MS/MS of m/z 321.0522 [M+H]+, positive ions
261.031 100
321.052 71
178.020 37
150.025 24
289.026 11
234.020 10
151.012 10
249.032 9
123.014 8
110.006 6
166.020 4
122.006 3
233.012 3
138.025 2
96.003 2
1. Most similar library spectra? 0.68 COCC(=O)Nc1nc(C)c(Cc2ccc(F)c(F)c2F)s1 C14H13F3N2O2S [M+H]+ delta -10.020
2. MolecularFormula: C12H11F3N2O3S
3. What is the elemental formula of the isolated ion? C12H12F3N2O3S+
4. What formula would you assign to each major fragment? 289.026 C11H8F3N2O2S+; 261.031 C10H8F3N2OS+; 178.020 C8H6N2OS+
5. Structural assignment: COCC(=O)Nc1nc2ccc(OCC(F)(F)F)cc2s1
6. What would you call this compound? 2-methoxy-N-[6-(2,2,2-trifluoroethoxy)-1,3-benzothiazol-2-yl]acetamide
7. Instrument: Bruker timsTOF Pro 2
8. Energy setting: stepped 20/40/60 eV
9. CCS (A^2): 169.4
